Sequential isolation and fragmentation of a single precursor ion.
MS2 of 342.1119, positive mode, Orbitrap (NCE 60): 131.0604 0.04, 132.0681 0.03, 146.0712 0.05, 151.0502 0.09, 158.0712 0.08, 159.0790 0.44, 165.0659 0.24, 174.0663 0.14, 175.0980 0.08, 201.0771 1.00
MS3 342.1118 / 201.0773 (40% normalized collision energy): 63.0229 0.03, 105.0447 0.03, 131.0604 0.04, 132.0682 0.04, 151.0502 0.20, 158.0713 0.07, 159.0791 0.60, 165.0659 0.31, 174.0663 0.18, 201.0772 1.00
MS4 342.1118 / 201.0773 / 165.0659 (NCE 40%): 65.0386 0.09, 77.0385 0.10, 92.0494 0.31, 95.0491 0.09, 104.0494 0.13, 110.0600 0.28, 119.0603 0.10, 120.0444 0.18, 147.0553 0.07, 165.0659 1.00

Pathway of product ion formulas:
C17H17ClN5O+, minus C7H8ClN gives C10H9N4O+
What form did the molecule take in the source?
[M+H]+
Based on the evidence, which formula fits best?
C17H16ClN5O
Resolved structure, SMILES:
O=C(NCc1cccc(Cl)c1)NCc1ccnc(-n2ccnc2)c1
